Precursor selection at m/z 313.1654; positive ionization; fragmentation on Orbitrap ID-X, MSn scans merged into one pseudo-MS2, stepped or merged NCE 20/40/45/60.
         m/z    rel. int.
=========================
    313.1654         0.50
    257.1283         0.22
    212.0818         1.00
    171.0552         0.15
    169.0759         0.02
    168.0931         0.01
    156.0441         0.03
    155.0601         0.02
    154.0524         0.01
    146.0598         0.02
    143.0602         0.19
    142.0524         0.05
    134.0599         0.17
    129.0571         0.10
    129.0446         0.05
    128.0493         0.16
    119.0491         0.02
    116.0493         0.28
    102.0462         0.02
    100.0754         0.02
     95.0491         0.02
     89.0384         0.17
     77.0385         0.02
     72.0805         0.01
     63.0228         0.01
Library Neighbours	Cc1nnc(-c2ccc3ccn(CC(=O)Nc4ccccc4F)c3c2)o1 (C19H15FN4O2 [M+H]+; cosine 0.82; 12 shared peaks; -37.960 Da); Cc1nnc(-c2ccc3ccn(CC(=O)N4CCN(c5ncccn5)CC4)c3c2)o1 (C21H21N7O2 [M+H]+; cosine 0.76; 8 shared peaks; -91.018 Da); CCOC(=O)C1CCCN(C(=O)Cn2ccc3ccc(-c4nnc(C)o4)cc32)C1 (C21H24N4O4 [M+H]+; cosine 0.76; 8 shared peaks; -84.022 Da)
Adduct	[M+H]+
Formula	C17H20N4O2
Fragments	212.0818 C12H10N3O+, 129.0571 C9H7N+, 128.0493 C9H6N+, 116.0493 C8H6N+
Smiles	C(=O)(Cn1ccc2ccc(-c3nnc(C)o3)cc21)N(CC)CC
